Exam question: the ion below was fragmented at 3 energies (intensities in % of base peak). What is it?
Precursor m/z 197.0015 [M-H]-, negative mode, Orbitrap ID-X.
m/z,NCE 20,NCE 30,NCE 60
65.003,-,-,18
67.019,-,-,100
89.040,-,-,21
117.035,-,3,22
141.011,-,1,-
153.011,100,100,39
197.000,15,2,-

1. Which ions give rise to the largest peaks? 153.011 C8H6ClO-, 117.035 C8H5O-, 89.040 C7H5-
2. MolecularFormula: C9H7ClO3
3. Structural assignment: c1cc(Cl)cc2c1OC(C(=O)O)C2
